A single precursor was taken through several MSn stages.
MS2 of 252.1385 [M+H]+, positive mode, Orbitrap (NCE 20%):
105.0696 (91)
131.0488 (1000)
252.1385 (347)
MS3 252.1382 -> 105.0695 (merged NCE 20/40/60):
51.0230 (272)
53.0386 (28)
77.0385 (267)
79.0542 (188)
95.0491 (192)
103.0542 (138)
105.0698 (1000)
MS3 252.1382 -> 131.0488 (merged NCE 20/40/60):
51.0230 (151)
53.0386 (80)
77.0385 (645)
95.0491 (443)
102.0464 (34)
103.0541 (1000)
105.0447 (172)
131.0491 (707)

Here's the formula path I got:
C17H18NO+ -(C9H9NO)-> C8H9+
C17H18NO+ -(C8H11N)-> C9H7O+
Formula:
C17H17NO
Proper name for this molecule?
N-Phenethylcinnamamide
Identify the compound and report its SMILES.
O=C(C=Cc1ccccc1)NCCc1ccccc1
Source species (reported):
Acmella radicans, Spilanthes radicans, Clausena lansium, Clausena indica and others
